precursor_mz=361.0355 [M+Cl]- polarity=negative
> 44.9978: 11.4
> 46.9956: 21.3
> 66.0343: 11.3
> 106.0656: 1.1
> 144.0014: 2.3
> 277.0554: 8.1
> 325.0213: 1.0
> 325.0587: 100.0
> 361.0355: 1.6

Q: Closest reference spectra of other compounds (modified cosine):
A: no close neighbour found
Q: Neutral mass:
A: 326.0656
Q: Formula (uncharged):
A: C15H16ClFN2OS
Q: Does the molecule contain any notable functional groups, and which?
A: amide; thioether; benzene ring; aryl fluoride; aryl chloride
Q: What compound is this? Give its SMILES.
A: CSCCC(C(=O)Nc1ccc(F)c(Cl)c1)n1cccc1
Q: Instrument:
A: Orbitrap ID-X
Q: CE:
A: merged NCE 15/20/60
